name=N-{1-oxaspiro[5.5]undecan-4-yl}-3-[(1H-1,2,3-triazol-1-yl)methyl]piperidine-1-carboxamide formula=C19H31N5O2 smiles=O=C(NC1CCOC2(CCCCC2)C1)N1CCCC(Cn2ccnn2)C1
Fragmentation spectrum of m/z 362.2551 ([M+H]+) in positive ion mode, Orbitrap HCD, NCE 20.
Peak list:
ProductMz;I(rel);assignment
135.1168;4;C10H15+
141.1022;7;C7H13N2O+
153.1274;10;C10H17O+
167.1292;9;C8H15N4+
193.1084;11;C9H13N4O+
210.1350;100;C9H16N5O+
248.1506;23;C12H18N5O+
362.2548;6;C19H32N5O2+
